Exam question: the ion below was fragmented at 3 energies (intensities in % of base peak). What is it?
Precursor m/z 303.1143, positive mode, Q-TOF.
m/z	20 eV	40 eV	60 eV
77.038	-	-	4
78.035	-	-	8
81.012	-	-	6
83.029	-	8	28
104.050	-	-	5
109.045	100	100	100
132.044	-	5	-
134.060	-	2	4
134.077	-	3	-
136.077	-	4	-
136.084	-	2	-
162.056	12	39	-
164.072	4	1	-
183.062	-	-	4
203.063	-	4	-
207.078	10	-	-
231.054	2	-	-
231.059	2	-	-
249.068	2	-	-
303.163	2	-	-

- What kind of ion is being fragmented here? [M+H]+
- Formula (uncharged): C16H15FN2O3
- Proposed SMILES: COc1ccc(NC(=O)C(=O)NCc2ccc(F)cc2)cc1
- Which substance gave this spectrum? N'-[(4-fluorophenyl)methyl]-N-(4-methoxyphenyl)ethanediamide
